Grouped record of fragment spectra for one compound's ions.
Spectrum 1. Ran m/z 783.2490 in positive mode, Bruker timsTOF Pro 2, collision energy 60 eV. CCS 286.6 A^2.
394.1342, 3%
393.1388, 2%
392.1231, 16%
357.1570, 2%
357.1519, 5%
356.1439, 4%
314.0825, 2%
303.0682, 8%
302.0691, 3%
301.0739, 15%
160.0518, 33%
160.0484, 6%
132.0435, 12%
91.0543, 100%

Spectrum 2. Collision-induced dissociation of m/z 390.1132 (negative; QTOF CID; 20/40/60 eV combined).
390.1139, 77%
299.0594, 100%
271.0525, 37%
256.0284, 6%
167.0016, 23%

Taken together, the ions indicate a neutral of 391.1209 from 783.2490 as [2M+H]+; 391.1205 from 390.1132 as [M-H]-.
Q: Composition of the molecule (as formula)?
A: C21H18ClN5O
Q: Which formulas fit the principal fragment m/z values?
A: from the [M-H]- precursor, 256.0284 C13H7ClN3O-; 167.0016 C7H4ClN2O-
Q: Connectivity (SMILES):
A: Cn1nnc2cc(C(=O)Nc3ccc(NCc4ccccc4)c(Cl)c3)ccc21
